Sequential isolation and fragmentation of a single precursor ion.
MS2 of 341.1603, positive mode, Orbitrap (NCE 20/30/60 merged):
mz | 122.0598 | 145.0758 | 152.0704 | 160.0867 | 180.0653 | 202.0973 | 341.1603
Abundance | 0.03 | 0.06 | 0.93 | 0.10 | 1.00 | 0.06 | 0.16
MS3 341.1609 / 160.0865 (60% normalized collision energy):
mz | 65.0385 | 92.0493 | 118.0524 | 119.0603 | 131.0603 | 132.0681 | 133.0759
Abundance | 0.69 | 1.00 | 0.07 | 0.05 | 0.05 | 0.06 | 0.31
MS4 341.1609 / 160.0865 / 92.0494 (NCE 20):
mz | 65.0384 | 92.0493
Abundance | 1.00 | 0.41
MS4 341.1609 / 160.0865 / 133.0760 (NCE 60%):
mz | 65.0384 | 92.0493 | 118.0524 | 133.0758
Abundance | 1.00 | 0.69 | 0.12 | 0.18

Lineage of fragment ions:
C18H21N4O3+, minus C9H11NO3 gives C9H10N3+, minus C3H4N2 gives C6H6N+
C18H21N4O3+, minus C9H11NO3 gives C9H10N3+, minus CHN gives C8H9N2+
ADDUCT	[M+H]+
FORMULA	C18H20N4O3
SMILES	COc1cn(CC(=O)NCc2nc3ccccc3n2C)c(C)cc1=O
